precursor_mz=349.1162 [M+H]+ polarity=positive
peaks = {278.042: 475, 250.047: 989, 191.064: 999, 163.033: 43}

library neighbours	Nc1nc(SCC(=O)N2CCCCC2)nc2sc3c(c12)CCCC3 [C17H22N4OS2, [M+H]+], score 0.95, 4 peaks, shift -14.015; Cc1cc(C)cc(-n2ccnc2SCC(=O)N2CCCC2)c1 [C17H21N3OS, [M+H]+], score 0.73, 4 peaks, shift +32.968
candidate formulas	C16H26ClO2PS (+2.8 ppm), C16H20N4OS2 (+3.1 ppm), C13H21F4O4P (-7.0 ppm); 98 CHNOPSFCl formulas within 10 ppm
formula	C16H20N4OS2
smiles	C(=O)(CSc1nc(N)c2c3c(sc2n1)CCCC3)NCC1CC1
instrument	Bruker timsTOF Pro 2
collision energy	40 eV
ccs	186.4
